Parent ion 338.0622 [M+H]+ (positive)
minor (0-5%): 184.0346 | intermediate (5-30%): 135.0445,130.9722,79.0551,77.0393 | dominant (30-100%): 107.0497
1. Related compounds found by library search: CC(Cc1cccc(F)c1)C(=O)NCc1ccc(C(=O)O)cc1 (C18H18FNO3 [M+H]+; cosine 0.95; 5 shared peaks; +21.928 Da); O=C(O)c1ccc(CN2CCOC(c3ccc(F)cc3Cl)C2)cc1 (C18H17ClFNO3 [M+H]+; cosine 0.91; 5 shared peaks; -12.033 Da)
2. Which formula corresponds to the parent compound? C16H16ClNO3S
3. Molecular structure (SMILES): CN(Cc1ccc(C(=O)O)cc1)C(=O)CCc1ccc(Cl)s1
4. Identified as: 4-{[3-(5-chlorothiophen-2-yl)-N-methylpropanamido]methyl}benzoic acid
5. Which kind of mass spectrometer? Bruker timsTOF Pro 2
6. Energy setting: 60 eV
7. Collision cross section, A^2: 180.6
